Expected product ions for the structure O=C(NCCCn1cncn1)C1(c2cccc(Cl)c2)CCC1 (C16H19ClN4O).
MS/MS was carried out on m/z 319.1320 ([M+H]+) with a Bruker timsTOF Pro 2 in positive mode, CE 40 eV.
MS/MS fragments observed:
intense, 30-100%	130.078 / 137.016 / 165.011 / 165.047 / 222.069
moderate, 5-30%	125.016 / 129.071 / 151.032 / 194.038 / 250.100
CCS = 170.7
